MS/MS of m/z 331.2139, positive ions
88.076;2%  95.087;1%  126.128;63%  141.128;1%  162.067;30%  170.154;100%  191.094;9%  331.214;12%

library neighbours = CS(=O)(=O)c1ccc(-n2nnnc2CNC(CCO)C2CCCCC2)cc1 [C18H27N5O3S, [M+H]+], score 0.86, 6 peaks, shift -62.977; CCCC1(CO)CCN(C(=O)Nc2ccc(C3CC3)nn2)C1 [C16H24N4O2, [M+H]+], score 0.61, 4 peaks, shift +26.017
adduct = [M+H]+
candidate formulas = C18H26N4O2 (+3.2 ppm), C13H27ClN8 (+5.8 ppm), C13H26F4N4O (+7.1 ppm), C13H24F2N8 (-7.8 ppm), C11H23FN10O (+7.8 ppm); 19 CHNOPSFCl formulas within 10 ppm
formula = C18H26N4O2
precursor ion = C18H27N4O2+
fragments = 170.154 C10H20NO+, 162.067 C8H8N3O+, 126.128 C8H16N+
smiles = Cc1ccnc(-c2noc(CNC(CCO)C3CCCCC3)n2)c1
instrument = Bruker timsTOF Pro 2
collision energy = 20 eV
ccs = 259.3
